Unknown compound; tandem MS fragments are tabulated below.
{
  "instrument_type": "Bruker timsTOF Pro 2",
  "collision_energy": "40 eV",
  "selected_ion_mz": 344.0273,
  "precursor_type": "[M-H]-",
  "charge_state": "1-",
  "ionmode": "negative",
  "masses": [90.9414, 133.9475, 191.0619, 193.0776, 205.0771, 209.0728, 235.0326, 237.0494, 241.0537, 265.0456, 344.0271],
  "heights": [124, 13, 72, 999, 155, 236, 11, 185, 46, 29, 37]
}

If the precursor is [M-H]-, then M = 344.0273 + 1.0073 = 345.0346 Da.
A 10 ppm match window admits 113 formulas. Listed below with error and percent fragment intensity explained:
C12H13FN3O4PS -0.8 ppm, 100%
C16H12ClN3O2S +2.0 ppm, 100%
C15H12N3O3PS +2.5 ppm, 100%
C7H13F5N3O3PS +3.0 ppm, 100%
Coverage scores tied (C16H12ClN3O2S, C15H12N3O3PS); formula set to C16H12ClN3O2S (+2.0 ppm, RDBE 12).
Observed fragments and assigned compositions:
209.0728 C13H9N2O-, loss of C3H2ClNOS
193.0776 C13H9N2-, loss of C3H2ClNO2S
191.0619 C13H7N2-, loss of C3H4ClNO2S
Bond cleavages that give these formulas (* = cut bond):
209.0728 *C(=O)Nc1ccc(Nc2ccccc2)cc1
Final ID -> C(=O)(Nc1ccc(Nc2ccccc2)cc1)c1snc(O)c1Cl | C16H12ClN3O2S
